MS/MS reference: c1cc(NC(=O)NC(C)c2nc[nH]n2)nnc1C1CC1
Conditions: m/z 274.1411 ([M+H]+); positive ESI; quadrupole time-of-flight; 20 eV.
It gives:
   mass/charge      abundance     assignment
--------------------------------------------
       96.0561          0.104        C4H6N3+
      113.0828          0.233        C4H9N4+
      162.0668          1.000       C8H8N3O+
CCS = 164.0
